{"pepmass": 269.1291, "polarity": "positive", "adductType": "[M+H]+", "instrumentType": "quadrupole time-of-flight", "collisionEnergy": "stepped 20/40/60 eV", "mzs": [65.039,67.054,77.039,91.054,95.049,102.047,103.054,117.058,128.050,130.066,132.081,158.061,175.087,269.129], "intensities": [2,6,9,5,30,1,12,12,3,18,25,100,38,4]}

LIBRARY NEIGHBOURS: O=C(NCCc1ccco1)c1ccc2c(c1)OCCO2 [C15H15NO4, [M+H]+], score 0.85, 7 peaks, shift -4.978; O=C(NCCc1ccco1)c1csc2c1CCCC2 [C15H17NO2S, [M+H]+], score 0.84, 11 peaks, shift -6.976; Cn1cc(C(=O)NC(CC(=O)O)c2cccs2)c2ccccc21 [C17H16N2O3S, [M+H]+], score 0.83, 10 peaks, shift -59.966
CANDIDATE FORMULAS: C16H16N2O2 (+2.4 ppm), C14H21O3P (-3.8 ppm), C15H21ClO2 (-4.4 ppm), C8H20N4O4S (+4.8 ppm); 19 CHNOPSFCl formulas within 10 ppm
FORMULA: C16H16N2O2
FRAGMENTS: 175.087 C10H11N2O+; 158.061 C10H8NO+; 132.081 C9H10N+; 130.066 C9H8N+; 117.058 C8H7N+; 95.049 C6H7O+; 77.039 C6H5+; 67.054 C5H7+
RDBE: 10
SMILES: Cn1cc(C(=O)NCCc2ccco2)c2ccccc21
